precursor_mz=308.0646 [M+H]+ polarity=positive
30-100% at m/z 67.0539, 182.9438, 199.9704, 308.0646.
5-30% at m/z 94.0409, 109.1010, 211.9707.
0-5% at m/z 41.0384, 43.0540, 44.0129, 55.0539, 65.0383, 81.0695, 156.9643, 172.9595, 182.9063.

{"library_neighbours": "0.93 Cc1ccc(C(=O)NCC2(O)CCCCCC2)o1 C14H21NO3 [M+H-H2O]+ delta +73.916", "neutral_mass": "307.0572", "formula": "C15H18BrNO", "smiles": "O=C(NCCC1=CCCCC1)c1ccccc1Br", "instrument": "Orbitrap ID-X", "collision_energy": "merged NCE 20/30/60"}
